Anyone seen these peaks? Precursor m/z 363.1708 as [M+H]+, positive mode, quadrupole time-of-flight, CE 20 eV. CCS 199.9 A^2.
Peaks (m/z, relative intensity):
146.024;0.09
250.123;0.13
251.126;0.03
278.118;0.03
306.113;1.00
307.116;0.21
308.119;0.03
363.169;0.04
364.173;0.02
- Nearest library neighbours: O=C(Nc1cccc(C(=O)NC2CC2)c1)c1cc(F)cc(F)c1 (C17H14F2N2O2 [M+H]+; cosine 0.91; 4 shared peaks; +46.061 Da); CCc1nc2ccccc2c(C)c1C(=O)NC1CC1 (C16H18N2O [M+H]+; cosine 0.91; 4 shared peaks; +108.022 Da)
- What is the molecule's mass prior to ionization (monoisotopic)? 362.1630
- Formulas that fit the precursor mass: C22H22N2O3 (+1.3 ppm), C10H26N4O10 (-3.8 ppm), C9H24F2N8O3S (-6.9 ppm), C19H32Cl2S (+9.2 ppm), C27H22O (-9.8 ppm); 77 CHNOPSFCl formulas within 10 ppm
- Write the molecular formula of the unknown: C22H22N2O3
- Main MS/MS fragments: 306.113 C19H16NO3+, 250.123 C17H16NO+, 146.024 C8H4NO2+
- Resolved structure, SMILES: Cc1ccc2c(CC(=O)Nc3cccc(C(=O)NC4CC4)c3)coc2c1C
